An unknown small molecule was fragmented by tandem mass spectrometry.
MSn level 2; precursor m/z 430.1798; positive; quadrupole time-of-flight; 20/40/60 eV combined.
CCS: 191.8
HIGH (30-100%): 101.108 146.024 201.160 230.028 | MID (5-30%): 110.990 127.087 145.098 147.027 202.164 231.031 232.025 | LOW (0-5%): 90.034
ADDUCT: [M+H]+
NEUTRAL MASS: 429.1722
FORMULA: C22H27N3O4S
RDBE: 11
GROUPS: amide; carbamate; benzene ring; thiophene
SMILES: CC(C)COC(=O)N1CCCN(C(=O)c2ccccc2NC(=O)c2cccs2)CC1
